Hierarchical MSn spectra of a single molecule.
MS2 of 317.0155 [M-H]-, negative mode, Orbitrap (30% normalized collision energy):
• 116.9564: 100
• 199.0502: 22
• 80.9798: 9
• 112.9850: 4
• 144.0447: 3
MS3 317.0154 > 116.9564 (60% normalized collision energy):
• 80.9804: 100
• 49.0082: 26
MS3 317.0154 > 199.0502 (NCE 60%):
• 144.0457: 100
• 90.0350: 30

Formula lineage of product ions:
C15H10ClN2O2S- -(C11H8N2O2)-> C4H2ClS-
C15H10ClN2O2S- -(C4H3ClS)-> C11H7N2O2-
Elemental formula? C15H11ClN2O2S. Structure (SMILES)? O=C(NCc1ccnc(-c2ccco2)c1)c1ccc(Cl)s1.
